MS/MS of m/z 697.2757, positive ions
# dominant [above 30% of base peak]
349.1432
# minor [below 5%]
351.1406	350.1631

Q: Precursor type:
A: [2M+H]+
Q: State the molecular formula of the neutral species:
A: C17H21ClN4O2
Q: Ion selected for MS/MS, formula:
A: C34H43Cl2N8O4+
Q: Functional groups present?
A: ester, tertiary amine, benzene ring, pyrrolidine, aryl chloride
Q: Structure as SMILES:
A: CCOC(=O)C1CCCN1Cc1nnc(-c2ccc(Cl)cc2)n1C
Q: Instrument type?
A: Bruker timsTOF Pro 2
Q: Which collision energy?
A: 20 eV
Q: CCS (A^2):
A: 260.7
